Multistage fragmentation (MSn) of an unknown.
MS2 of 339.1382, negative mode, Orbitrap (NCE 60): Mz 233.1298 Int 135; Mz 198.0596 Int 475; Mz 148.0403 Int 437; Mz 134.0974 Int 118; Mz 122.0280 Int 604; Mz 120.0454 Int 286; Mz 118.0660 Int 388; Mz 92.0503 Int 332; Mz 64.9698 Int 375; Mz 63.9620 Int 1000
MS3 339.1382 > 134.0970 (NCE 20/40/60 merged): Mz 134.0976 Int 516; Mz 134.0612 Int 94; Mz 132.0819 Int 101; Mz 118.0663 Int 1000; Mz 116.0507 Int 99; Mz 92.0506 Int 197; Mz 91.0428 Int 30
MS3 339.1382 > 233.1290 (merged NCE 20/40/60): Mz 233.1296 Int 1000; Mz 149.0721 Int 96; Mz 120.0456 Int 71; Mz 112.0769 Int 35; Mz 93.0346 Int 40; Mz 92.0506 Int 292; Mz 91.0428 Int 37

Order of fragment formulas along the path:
C16H23N2O4S- -(C7H11NO4S)-> C9H12N-
Ion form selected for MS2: [M-H]-. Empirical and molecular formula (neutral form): C16H24N2O4S. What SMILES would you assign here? CC(C)NS(=O)(=O)c1ccc(C(=O)N2CCC(C)C(O)C2)cc1.
